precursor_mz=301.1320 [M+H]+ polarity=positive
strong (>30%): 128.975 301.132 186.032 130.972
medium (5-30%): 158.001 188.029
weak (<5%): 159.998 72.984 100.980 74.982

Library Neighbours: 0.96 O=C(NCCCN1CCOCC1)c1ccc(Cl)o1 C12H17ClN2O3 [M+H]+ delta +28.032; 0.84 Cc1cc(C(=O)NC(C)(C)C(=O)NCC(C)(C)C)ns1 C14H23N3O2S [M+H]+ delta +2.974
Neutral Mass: 300.1241
Formula: C14H21ClN2O3
Precursor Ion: C14H22ClN2O3+
Rdbe: 5
Smiles: CC1CN(CCCNC(=O)c2ccc(Cl)o2)CC(C)O1
Instrument: Bruker timsTOF Pro 2
Collision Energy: 20/40/60 eV combined
Ccs: 169.6
